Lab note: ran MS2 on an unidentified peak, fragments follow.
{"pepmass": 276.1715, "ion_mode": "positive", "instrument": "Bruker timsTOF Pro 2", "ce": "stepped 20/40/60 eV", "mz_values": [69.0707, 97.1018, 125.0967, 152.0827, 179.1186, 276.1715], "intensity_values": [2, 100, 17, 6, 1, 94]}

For [M+H]+ the neutral molecule weighs 276.1715 - 1.0073 = 275.1642.
Of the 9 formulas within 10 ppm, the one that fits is C15H21N3O2 (+3.1 ppm, RDBE 7).
Going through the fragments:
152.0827 C7H10N3O+, loss of C8H12O
97.1018 C7H13+, loss of C8H9N3O2
Substructures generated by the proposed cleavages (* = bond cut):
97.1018 *C1CCCC1(C)C
Solution: 5-(2,2-dimethylcyclopentyl)-3-(2-propyl-1,3-oxazol-4-yl)-1,2,4-oxadiazole (C15H21N3O2), SMILES n1c(-c2noc(C3CCCC3(C)C)n2)coc1CCC.
